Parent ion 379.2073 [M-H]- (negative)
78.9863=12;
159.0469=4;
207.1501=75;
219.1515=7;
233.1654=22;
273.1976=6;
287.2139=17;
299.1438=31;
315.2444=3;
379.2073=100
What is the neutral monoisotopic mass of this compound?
380.2134
Based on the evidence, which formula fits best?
C20H32N2O3S
Main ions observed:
299.1438 C14H23N2O3S-; 287.2139 C18H27N2O-; 273.1976 C17H25N2O-; 233.1654 C14H21N2O-; 219.1515 C13H19N2O-; 207.1501 C12H19N2O-; 159.0469 C7H11O2S-; 78.9863 CH3O2S-
Interpret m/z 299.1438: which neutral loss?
C6H8
Identify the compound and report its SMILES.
N(C(=O)CN1CCS(=O)(=O)CC1C1CCC1)C1C2CC3CC(C2)CC1C3
What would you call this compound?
N-(adamantan-2-yl)-2-(3-cyclobutyl-1,1-dioxo-1lambda6-thiomorpholin-4-yl)acetamide
MS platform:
Bruker timsTOF Pro 2
Collision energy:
stepped 20/40/60 eV
Collision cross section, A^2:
194.2
